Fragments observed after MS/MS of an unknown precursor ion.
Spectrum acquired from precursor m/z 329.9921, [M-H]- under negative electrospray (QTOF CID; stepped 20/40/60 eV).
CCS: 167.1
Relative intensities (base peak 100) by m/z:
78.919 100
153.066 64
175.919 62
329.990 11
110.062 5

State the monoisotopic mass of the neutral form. 330.9990. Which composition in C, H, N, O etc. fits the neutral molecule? C11H14BrN3O2S. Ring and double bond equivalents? 6. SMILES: NC(=O)CC1CC(NC(=O)Nc2cscc2Br)C1. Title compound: 2-(3-{[(4-bromothiophen-3-yl)carbamoyl]amino}cyclobutyl)acetamide.
